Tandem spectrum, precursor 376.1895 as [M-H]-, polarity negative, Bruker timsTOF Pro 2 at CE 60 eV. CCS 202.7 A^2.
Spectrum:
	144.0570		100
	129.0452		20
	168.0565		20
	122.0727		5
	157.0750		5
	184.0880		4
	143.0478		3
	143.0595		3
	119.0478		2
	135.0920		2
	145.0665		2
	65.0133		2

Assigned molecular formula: C20H23N7O. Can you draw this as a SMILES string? CNC(=O)c1nc(C)c(C)c(N2CCC(Nc3ccnc4cnccc34)C2)n1.
